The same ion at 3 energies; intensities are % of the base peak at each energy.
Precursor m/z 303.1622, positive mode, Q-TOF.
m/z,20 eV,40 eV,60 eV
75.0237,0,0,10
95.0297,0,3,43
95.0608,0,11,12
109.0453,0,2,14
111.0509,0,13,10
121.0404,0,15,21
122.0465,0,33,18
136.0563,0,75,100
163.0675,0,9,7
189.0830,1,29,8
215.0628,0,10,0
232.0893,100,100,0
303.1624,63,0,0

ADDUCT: [M+H]+
FRAGMENTS: 232.0893 C12H11FN3O+, 189.0830 C11H10FN2+, 122.0465 C6H6N2O+, 121.0404 C6H5N2O+, 109.0453 C7H6F+, 95.0608 C5H7N2+, 95.0297 C6H4F+
FORMULA: C16H19FN4O
SMILES: C=C(C)CNC(=O)Nc1c(C)nn(-c2ccccc2F)c1C
